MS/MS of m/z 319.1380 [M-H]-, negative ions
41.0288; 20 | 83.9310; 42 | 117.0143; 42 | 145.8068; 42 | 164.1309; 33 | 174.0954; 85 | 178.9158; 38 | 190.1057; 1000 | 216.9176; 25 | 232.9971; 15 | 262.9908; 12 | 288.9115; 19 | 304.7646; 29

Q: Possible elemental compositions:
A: C8H20ClF3N8 (+0.4 ppm), C16H18F2N4O (+1.3 ppm), C9H21N8O3P (-6.7 ppm), C15H20N4O4 (-9.9 ppm); 38 CHNOPSFCl formulas within 10 ppm
Q: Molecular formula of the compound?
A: C16H18F2N4O
Q: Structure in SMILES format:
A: O=C(Cn1ccnn1)NCC1(c2ccc(F)cc2F)CCCC1
Q: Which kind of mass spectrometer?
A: Bruker timsTOF Pro 2
Q: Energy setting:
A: 40 eV
Q: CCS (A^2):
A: 178.4
